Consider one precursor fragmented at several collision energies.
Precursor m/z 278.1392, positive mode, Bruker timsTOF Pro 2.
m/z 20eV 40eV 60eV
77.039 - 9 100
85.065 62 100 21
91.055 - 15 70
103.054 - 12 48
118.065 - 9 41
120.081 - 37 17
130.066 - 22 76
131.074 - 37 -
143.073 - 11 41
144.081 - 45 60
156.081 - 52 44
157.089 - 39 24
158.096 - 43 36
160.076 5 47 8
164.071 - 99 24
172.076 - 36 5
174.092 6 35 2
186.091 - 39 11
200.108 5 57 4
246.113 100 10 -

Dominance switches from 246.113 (C14H16NO3+) to 77.039 (C6H5+) across the collision energy range.
{"adduct": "[M+H]+", "fragments": "246.113 C14H16NO3+; 200.108 C13H14NO+; 186.091 C12H12NO+; 174.092 C11H12NO+; 172.076 C11H10NO+; 164.071 C9H10NO2+; 160.076 C10H10NO+; 158.096 C11H12N+", "formula": "C15H19NO4", "smiles": "COC1(C(=O)Nc2cc(C(=O)O)c(C)cc2C)CCC1", "name": "5-(1-methoxycyclobutaneamido)-2,4-dimethylbenzoic acid"}
